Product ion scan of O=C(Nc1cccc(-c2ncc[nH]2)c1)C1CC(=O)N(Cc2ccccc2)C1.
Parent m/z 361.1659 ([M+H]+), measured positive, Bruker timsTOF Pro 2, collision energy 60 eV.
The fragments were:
mz,intensity
91.055,100
143.061,4
159.079,3
160.087,10
186.067,2
214.098,13
